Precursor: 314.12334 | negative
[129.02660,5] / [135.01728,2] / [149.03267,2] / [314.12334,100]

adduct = [M-H]-
candidate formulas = C13H16F3N5O (-0.2 ppm), C12H27Cl2N3S (+1.1 ppm), C16H15F2N5 (+3.4 ppm), C10H17F4N5O2 (-3.9 ppm), C9H18N9O2P (-4.7 ppm); 19 CHNOPSFCl formulas within 5 ppm
formula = C13H16F3N5O
fragments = 129.02660 C5H3F2N2-
smiles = CCCCn1nccc1NC(=O)Cn1ccc(C(F)(F)F)n1
instrument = Orbitrap ID-X
collision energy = 20% (normalized)
